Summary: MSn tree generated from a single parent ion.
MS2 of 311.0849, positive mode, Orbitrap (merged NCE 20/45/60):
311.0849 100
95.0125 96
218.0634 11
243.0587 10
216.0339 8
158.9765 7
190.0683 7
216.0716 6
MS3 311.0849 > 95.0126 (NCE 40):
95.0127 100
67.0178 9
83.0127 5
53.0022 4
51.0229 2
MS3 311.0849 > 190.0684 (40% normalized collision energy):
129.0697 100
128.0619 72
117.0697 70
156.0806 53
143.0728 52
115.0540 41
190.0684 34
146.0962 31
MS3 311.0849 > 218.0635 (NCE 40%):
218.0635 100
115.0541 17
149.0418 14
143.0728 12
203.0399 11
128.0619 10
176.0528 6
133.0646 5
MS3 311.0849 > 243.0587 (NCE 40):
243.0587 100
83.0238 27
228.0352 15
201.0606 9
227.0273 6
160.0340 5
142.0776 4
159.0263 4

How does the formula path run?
C17H15N2O2S+ -(C12H12N2S)-> C5H3O2+
C17H15N2O2S+ -(C4H4O)-> C13H11N2OS+
{"adduct": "[M+H]+", "formula": "C17H14N2O2S", "smiles": "Cn1c2c(sc1=NC(=O)c1ccco1)CCc1ccccc1-2"}
